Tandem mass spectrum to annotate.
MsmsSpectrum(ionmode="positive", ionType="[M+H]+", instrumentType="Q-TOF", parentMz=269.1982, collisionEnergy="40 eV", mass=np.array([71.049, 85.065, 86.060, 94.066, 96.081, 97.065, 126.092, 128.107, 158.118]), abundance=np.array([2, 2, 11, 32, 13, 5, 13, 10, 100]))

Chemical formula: C13H24N4O2
Which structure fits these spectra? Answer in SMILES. CCCn1ncnc1CN1CC(OC)CC1COC
